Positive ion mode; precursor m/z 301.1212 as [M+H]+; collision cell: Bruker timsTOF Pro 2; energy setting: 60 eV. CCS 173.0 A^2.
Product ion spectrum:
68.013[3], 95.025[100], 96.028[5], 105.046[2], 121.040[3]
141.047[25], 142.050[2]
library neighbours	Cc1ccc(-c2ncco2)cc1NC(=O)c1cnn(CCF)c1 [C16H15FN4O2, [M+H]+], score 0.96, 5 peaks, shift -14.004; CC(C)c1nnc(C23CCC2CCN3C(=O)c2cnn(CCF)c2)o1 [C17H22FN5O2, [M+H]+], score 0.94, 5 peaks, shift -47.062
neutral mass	300.1135
formula	C14H13FN6O
fragments	141.047 C6H6FN2O+, 121.040 C6H5N2O+, 95.025 C4H3N2O+
smiles	O=C(Nc1ccc(-n2nccn2)cc1)c1cnn(CCF)c1
name	1-(2-fluoroethyl)-N-[4-(2H-1,2,3-triazol-2-yl)phenyl]-1H-pyrazole-4-carboxamide
